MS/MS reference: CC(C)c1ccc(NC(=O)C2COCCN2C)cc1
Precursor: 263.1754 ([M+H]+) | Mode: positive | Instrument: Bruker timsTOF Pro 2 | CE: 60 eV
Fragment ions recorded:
70.0664: 20; 72.0818: 11; 85.0528: 3; 100.0767: 100
